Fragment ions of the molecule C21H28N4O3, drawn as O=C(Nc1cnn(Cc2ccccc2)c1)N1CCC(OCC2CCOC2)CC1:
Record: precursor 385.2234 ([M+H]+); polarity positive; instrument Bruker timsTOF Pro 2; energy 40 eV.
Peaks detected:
# Big peaks (> 30 %)
91.055
# Mid-size peaks (5–30 %)
83.049, 84.081, 110.061, 112.076, 200.082
# Small peaks (≤ 5 %)
82.066, 85.065, 122.035, 128.071
Collision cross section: 193.5
